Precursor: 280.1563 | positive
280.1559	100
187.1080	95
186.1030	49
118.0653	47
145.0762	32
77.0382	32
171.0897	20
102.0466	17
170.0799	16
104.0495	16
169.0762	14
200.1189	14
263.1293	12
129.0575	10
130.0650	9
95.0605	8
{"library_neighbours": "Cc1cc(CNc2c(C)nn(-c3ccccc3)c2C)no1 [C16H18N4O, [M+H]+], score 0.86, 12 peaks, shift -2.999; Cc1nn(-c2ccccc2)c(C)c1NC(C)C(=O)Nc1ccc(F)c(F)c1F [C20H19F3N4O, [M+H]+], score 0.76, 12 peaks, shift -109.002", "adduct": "[M+H]+", "candidate_formulas": "C16H17N5 (+2.2 ppm), C12H22FNO5 (+2.9 ppm), C12H25NO4S (-5.0 ppm), C13H21N5S (-9.8 ppm); 14 CHNOPSFCl formulas within 10 ppm", "formula": "C16H17N5", "diagnostic_ions": "77.0382 = phenyl", "smiles": "Cc1nn(-c2ccccc2)c(C)c1NCc1ncccn1", "instrument": "Bruker timsTOF Pro 2", "collision_energy": "20/40/60 eV combined", "ccs": "166.5"}
